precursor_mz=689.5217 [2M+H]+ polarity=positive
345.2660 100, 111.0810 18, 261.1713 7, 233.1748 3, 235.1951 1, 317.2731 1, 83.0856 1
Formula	C20H32N4O
Fragments	345.2660 C20H33N4O+; 261.1713 C14H21N4O+; 111.0810 C7H11O+
Groups	amide; secondary amine; piperidine; pyrazole
Smiles	CCCC1(C(=O)N2CCC(c3cc(C4CCNCC4)n[nH]3)CC2)CC1
Instrument	Bruker timsTOF Pro 2
Collision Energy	60 eV
Ccs	278.2
